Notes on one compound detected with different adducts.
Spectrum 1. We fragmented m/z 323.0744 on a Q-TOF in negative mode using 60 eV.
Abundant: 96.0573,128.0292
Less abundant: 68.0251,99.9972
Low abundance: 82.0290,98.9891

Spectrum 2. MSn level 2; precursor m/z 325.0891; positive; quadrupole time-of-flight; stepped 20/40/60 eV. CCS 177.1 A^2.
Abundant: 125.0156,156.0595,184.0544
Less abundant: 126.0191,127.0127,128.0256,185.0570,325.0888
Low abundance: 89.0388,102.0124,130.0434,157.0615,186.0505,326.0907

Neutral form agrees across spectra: 324.0817 from 323.0744 as [M-H]-; 324.0818 from 325.0891 as [M+H]+.
formula	C14H17ClN4OS
fragments	from the [M+H]+ precursor, 184.0544 C7H10N3OS+; 156.0595 C6H10N3S+; 125.0156 C7H6Cl+; 102.0124 C2H4N3S+; 89.0388 C7H5+
smiles	C(C)n1cnnc1SC(C)C(=O)NCc1ccc(Cl)cc1
